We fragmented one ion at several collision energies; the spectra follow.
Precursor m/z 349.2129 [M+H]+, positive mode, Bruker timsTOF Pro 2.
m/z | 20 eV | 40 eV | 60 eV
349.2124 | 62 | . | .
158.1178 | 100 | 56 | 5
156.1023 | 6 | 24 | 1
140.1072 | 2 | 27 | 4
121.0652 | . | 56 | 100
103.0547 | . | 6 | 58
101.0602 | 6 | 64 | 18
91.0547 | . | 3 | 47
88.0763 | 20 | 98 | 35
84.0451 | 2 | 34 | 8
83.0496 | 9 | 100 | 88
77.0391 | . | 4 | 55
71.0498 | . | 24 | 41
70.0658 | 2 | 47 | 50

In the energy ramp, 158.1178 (C8H16NO2+) starts as the base peak and 121.0652 (C8H9O+) ends as it.
Formula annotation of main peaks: 158.1178 C8H16NO2+, 156.1023 C8H14NO2+, 140.1072 C8H14NO+, 121.0652 C8H9O+, 103.0547 C8H7+, 101.0602 C5H9O2+, 91.0547 C7H7+, 88.0763 C4H10NO+
Best-fit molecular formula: C19H28N2O4
Q: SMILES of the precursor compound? CCOc1cccc(CCNC(=O)N2CC(C)OC3(CCOC3)C2)c1
Proper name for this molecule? N-[2-(3-ethoxyphenyl)ethyl]-7-methyl-2,6-dioxa-9-azaspiro[4.5]decane-9-carboxamide
